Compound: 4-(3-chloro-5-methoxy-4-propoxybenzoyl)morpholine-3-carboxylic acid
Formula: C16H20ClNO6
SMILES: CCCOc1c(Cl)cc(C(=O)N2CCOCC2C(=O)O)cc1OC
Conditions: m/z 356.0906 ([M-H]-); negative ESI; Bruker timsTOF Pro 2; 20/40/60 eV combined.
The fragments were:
over 30%: m/z 243.0432
5 to 30%: m/z 356.0900 [C16H19ClNO6-] / 157.0059 [C7H6ClO2-] / 141.9823
up to 5%: m/z 312.1008 [C15H19ClNO4-]
CCS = 184.4
